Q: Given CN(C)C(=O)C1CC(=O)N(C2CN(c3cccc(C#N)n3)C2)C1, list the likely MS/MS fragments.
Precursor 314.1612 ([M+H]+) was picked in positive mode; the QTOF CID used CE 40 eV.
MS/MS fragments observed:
BIG PEAKS [30-100%]: 158.0719
MID-SIZE PEAKS [5-30%]: 140.0712	132.0561	103.0296	170.0716	154.0869	131.0607	72.0450	157.0633
SMALL PEAKS [0-5%]: 100.0761	128.0714	126.0917	166.0871	223.0982	122.0603	141.0452	130.0405	187.0981	112.0761	104.0500
